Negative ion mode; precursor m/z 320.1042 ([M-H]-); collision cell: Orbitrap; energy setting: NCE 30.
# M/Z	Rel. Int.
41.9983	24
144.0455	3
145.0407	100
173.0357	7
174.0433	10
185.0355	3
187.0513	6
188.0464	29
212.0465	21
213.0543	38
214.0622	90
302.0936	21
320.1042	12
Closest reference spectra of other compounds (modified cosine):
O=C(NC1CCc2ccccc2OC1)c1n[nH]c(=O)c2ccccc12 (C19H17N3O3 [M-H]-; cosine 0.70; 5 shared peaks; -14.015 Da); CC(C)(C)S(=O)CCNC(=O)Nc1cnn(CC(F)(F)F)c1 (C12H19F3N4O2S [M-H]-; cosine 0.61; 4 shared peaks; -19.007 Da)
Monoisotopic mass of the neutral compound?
321.1113
Identify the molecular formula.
C18H15N3O3
Exercise: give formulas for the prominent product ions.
302.0936 C18H12N3O2-; 214.0622 C11H8N3O2-; 213.0543 C11H7N3O2-; 212.0465 C11H6N3O2-; 188.0464 C9H6N3O2-; 174.0433 C9H6N2O2-; 145.0407 C8H5N2O-; 41.9983 CNO-
rdbe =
13
What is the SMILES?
O=C(NC1COc2ccccc2C1)c1n[nH]c(=O)c2ccccc12
Which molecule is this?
N-(3,4-dihydro-2H-1-benzopyran-3-yl)-4-oxo-3,4-dihydrophthalazine-1-carboxamide
